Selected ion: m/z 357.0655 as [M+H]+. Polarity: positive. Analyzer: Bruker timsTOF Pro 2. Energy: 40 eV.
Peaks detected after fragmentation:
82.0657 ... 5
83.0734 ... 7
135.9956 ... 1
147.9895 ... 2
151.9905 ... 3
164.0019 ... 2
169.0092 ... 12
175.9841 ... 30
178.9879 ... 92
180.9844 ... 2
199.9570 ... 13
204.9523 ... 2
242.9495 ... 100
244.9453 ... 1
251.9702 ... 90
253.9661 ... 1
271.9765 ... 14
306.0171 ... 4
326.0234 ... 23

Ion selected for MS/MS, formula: C13H17ClF3N2O2S+
Write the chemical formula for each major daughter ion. 326.0234 C12H12ClF3NO2S+; 271.9765 C8H6ClF3NO2S+; 251.9702 C8H5ClF2NO2S+; 242.9495 C7H3ClF3O2S+; 199.9570 C7H3ClNO2S+
What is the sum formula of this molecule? C13H16ClF3N2O2S
What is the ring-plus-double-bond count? 5
Tentative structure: CNC1CCN(S(=O)(=O)c2ccc(Cl)cc2C(F)(F)F)CC1
Which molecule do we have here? 1-[4-chloro-2-(trifluoromethyl)benzenesulfonyl]-N-methylpiperidin-4-amine
